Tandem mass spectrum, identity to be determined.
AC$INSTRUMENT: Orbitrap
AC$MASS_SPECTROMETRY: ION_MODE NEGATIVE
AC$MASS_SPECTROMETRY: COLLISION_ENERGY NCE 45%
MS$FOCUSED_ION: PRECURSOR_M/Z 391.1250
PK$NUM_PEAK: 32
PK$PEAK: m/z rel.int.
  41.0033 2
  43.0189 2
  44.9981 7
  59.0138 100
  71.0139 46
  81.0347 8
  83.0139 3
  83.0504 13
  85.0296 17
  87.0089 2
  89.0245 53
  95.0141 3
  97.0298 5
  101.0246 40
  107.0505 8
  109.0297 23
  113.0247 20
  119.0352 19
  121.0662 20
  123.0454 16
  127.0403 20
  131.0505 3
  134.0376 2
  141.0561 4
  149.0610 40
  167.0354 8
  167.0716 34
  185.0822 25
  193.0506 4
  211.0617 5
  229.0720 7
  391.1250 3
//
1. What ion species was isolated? [M-H]-
2. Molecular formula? C16H24O11
3. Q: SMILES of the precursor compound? CC1(O)CC(O)C2C(C(=O)O)=COC(OC3OC(CO)C(O)C(O)C3O)C21
4. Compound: Shanzhiside
